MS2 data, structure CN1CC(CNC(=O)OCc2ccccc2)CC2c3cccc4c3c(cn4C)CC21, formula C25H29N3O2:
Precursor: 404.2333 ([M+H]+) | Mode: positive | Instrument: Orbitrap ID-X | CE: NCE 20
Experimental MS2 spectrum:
91.054 (124, C7H7+), 312.171 (75, C18H22N3O2+), 313.178 (34, C18H23N3O2+), 360.243 (26, C24H30N3+), 404.233 (999, C25H30N3O2+)
